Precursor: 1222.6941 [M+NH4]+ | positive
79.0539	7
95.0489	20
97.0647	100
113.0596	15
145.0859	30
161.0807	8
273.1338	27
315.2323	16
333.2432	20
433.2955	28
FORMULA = C60H100O24
FRAGMENTS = 433.2955 C26H41O5+; 333.2432 C21H33O3+; 97.0647 C6H9O+; 79.0539 C6H7+
CLASS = Steroids and steroid derivatives / Steroidal glycosides
GROUPS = ester, alcohol, methoxy, glycoside, steroid-type tetracycle
SMILES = CC=C(C)C(=O)OC(C)C1CCC2(O)C3CCC4CC(OC5CC(OC)C(OC6CC(OC)C(OC7CC(OC)C(OC8OC(C)C(OC9OC(CO)C(O)C(O)C9O)C(OC)C8O)C(C)O7)C(C)O6)C(C)O5)CCC4(C)C3C(O)C(O)C12C
INSTRUMENT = Orbitrap ID-X
COLLISION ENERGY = stepped or merged NCE 15/20/60
